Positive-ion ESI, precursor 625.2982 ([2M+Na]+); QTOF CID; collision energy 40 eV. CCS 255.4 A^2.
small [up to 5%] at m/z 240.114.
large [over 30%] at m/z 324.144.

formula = C15H19N5O2
smiles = Cc1noc(C23CCCC2CN(C(=O)c2c[nH]c(C)n2)C3)n1
